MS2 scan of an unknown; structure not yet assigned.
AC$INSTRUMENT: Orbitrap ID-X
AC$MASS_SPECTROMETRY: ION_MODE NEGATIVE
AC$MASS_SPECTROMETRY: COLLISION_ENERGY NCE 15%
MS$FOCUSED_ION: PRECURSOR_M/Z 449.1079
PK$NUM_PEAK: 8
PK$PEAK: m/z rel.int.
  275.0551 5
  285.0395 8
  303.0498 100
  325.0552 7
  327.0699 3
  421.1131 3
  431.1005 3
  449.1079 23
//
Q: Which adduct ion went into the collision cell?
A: [M-H]-
Q: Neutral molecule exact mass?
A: 450.1162
Q: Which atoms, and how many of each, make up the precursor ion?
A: C21H21O11-
Q: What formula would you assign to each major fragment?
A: 325.0552 C14H13O9-, 303.0498 C15H11O7-, 285.0395 C15H9O6-, 275.0551 C14H11O6-
Q: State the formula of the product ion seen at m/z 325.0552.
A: C14H13O9-
Q: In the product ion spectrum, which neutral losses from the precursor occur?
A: C6H10O4 (an anhydro-deoxyhexose) to 303.0498
Q: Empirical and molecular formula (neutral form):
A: C21H22O11
Q: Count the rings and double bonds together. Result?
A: 11
Q: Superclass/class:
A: Phenylpropanoids and polyketides > Flavonoids > Flavonoid glycosides
Q: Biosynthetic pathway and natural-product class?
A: Shikimates and Phenylpropanoids / Flavonoids
Q: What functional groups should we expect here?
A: ketone; phenol; alcohol; glycoside; benzene ring
Q: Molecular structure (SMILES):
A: CC1OC(Oc2cc(O)c3c(c2)OC(c2ccc(O)c(O)c2)C(O)C3=O)C(O)C(O)C1O
Q: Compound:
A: Taxifolin 7-O-rhamnoside
Q: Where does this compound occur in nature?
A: Hypericum japonicum
